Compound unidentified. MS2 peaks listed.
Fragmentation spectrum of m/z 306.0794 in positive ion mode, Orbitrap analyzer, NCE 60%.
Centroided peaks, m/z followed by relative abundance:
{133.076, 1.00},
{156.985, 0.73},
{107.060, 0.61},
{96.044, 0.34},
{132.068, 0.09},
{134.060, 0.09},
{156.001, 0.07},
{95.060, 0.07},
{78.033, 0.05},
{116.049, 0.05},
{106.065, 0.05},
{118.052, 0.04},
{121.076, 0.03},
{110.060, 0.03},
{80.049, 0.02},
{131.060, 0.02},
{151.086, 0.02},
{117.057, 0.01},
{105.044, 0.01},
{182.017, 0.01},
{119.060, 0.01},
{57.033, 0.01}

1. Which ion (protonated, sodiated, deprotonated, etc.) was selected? [M+H]+
2. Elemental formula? C15H13ClFN3O
3. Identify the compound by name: 2-chloro-4-fluoro-N-[1-(pyridin-2-yl)azetidin-3-yl]benzamide
4. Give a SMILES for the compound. O=C(NC1CN(c2ccccn2)C1)c1ccc(F)cc1Cl
